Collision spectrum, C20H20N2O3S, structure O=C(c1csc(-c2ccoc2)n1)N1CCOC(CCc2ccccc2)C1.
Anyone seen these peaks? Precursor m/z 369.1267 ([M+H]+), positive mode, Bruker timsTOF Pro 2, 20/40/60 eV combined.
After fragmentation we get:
91.055 (9)[C7H7+] 106.029 (16)[C6H4NO+] 122.007 (5)[C6H4NS+] 129.071 (3)[C10H9+] 131.086 (14)[C10H11+] 150.002 (24)[C7H4NOS+] 174.129 (7)[C12H16N+] 177.013 (7)[C8H5N2OS+]
177.997 (100)[C8H4NO2S+] 196.008 (11) 221.038 (56)[C10H9N2O2S+] 222.031 (10) 239.049 (6) 369.127 (89)[C20H21N2O3S+]
